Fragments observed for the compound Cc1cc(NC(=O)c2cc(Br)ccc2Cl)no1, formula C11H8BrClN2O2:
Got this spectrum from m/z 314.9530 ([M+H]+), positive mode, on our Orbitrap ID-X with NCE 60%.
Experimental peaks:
strong (>30%): 216.9056 [C7H3BrClO+]
medium (5-30%): 128.0019 206.9205
weak (<5%): 168.9647 188.9103 [C6H3BrCl+]
